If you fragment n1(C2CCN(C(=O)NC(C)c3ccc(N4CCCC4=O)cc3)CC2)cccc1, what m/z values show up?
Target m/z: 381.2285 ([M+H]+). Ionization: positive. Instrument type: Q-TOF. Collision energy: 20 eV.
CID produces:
W 0-5%: 151.123 [C9H15N2+]
M 5-30%: 162.092 [C10H12NO+],177.103 [C10H13N2O+],220.145 [C12H18N3O+]
S 30-100%: 188.108 [C12H14NO+]
